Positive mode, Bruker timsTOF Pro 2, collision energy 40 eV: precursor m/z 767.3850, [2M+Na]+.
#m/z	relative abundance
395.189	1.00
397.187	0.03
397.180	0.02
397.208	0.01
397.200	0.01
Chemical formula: C20H28N4OS
Equivalents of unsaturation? 9
